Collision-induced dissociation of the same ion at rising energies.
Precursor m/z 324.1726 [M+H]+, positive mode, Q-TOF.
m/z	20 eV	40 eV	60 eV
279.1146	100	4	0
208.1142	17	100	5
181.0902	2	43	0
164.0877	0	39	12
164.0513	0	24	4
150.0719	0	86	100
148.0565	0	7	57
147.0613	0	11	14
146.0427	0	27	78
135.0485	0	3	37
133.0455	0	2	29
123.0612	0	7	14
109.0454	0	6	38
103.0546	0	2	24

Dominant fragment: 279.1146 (C14H16FN2O3+) at low energy, 150.0719 (C9H9FN+) at high energy.
FORMULA	C16H22FN3O3
SMILES	CCNC(=O)NC(=O)C(C)N1CCOC(c2cccc(F)c2)C1
